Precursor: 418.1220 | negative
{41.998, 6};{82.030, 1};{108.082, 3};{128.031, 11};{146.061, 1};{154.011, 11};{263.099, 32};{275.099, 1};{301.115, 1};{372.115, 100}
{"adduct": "[M+HCOO]-", "formula": "C19H17F2N3O3", "precursor_ion": "C20H18F2N3O5-", "name": "GLP-26", "smiles": "C#CCNC(=O)C(=O)c1c(C)c(C(=O)Nc2ccc(F)c(F)c2)n(C)c1C", "instrument": "Orbitrap ID-X, MSn scans merged into one pseudo-MS2", "collision_energy": "merged NCE 15/20/40/60"}
